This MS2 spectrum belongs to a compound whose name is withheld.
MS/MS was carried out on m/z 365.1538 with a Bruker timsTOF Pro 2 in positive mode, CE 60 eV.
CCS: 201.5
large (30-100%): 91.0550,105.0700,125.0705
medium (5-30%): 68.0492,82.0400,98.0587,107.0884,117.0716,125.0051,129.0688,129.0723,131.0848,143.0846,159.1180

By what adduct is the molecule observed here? [M+H]+. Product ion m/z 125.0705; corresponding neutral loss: C12H16O3S. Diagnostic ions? 91.0550 = benzyl/tropylium. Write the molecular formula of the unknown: C18H24N2O4S. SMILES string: O=C1CCC(=O)N1CCNS(=O)(=O)c1ccc(C2CCCCC2)cc1.
